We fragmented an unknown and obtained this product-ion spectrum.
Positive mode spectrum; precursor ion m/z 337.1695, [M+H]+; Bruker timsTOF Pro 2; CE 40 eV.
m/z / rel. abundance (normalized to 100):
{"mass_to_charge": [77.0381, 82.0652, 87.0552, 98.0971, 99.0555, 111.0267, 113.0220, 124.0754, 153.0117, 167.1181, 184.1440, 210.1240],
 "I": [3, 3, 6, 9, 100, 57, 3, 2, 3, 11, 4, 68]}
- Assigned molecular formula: C16H24N4O2S
- Proposed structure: CC(NC(=O)N1CCC(CN2CCNC2=O)CC1)c1ccsc1
